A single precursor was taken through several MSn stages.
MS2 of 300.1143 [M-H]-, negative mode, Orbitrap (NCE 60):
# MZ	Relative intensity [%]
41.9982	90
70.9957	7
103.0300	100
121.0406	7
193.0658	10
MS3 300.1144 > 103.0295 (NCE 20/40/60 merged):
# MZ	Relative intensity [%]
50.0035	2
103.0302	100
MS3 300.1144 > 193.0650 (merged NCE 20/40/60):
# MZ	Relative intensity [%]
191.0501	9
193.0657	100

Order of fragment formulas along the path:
C19H14N3O- -(C13H11NO)-> C6H3N2-
FORMULA: C19H15N3O
SMILES: O=C(NN=Cc1ccc2c3c(cccc13)CC2)c1cccnc1
